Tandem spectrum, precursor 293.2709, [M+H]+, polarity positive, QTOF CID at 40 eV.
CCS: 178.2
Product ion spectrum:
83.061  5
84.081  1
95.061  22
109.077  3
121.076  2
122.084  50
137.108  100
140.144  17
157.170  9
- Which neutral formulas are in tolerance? C14H33FN4O (-0.7 ppm), C17H32N4 (+3.2 ppm)
- Best-fit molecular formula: C17H32N4
- SMILES: CC1(C)CC(NCc2c[nH]nc2C(C)(C)C)CC(C)(C)N1
- Name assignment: N-[(3-tert-butyl-1H-pyrazol-4-yl)methyl]-2,2,6,6-tetramethylpiperidin-4-amine
